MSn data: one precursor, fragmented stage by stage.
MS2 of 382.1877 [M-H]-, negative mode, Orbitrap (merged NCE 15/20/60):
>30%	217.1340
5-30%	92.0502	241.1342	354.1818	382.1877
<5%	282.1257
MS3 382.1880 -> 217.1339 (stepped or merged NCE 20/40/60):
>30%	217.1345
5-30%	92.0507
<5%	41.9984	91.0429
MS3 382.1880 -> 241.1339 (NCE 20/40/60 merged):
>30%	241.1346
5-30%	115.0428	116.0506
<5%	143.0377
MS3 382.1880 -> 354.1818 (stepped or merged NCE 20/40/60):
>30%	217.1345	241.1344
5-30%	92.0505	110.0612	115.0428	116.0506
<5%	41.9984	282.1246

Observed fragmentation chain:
C20H24N5O3- -(C7H7N3O2)-> C13H17N2O-
C20H24N5O3- -(N2)-> C20H24N3O3-
Formula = C20H25N5O3
Smiles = O=C(Nc1ccc(C(=O)N2CCCCCC2)cc1)c1cn(C2CCOC2)nn1
Name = N-[4-(azepane-1-carbonyl)phenyl]-1-(oxolan-3-yl)-1H-1,2,3-triazole-4-carboxamide
